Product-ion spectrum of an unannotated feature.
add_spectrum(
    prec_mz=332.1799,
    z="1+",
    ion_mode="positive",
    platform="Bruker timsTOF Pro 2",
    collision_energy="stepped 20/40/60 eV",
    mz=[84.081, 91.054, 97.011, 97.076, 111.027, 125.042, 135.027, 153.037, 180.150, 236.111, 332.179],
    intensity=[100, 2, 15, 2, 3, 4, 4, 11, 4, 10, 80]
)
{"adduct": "[M+H]+", "formula": "C18H25N3OS", "name": "1-[3-(3,5-dimethyl-1H-pyrazol-1-yl)piperidin-1-yl]-4-(thiophen-2-yl)butan-1-one", "smiles": "N1(C(=O)CCCc2cccs2)CCCC(n2nc(C)cc2C)C1"}
